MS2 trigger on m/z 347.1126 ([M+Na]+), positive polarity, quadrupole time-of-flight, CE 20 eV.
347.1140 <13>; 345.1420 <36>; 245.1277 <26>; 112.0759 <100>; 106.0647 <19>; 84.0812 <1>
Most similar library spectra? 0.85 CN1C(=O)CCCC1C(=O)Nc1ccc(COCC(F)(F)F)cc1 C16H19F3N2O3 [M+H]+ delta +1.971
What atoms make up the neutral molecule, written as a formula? C16H21ClN2O3
What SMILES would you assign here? CC(C)Oc1ccc(NC(=O)C2CCCC(=O)N2C)c(Cl)c1
